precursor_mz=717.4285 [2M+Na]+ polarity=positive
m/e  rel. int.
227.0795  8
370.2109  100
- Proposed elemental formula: C19H29N3O3
- Label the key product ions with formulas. 370.2109 C19H29N3NaO3+; 227.0795 C11H12N2NaO2+
- Candidate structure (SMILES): N1(C(=O)NCCc2cccc(C(=O)NC)c2)CCCC(C)(OC)CC1
- Which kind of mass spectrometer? Bruker timsTOF Pro 2
- Energy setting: 20/40/60 eV combined
- CCS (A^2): 263.1
